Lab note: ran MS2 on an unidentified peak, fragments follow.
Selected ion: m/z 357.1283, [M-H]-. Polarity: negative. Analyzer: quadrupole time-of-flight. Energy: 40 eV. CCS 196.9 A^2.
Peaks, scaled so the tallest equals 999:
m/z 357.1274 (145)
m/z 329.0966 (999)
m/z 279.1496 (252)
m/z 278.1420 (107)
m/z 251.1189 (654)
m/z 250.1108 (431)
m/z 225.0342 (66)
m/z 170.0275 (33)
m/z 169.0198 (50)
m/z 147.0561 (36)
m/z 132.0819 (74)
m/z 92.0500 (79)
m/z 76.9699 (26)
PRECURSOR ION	C19H21N2O3S-
FORMULA	C19H22N2O3S
RDBE	10
GROUPS	amide, aniline nitrogen, sulfonamide, benzene ring
SMILES	CS(=O)(=O)Nc1ccc(C(=O)NCC2(c3ccccc3)CCC2)cc1
NAME	4-methanesulfonamido-N-[(1-phenylcyclobutyl)methyl]benzamide
